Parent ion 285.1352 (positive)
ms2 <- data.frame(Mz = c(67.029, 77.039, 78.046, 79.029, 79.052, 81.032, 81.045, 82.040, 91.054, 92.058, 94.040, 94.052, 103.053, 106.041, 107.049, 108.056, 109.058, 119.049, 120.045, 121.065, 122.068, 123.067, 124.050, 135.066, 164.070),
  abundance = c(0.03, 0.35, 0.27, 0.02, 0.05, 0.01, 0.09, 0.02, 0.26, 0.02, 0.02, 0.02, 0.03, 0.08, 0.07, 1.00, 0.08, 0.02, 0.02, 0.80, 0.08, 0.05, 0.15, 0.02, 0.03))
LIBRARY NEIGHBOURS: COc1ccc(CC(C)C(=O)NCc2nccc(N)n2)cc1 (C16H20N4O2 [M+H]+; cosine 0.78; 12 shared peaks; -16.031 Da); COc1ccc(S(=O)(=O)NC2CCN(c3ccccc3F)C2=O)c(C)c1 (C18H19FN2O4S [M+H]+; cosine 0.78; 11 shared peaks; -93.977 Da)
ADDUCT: [M+H]+
FORMULA: C15H16N4O2
PRECURSOR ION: C15H17N4O2+
DIAGNOSTIC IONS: 121.065 = methoxybenzyl; 107.049 = hydroxybenzyl; 91.054 = benzyl/tropylium; 77.039 = phenyl
RDBE: 10
SMILES: c1c(-c2noc(CCc3ccc(OC)cc3)n2)cnn1C
INSTRUMENT: Bruker timsTOF Pro 2
COLLISION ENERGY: 60 eV
CCS: 174.8
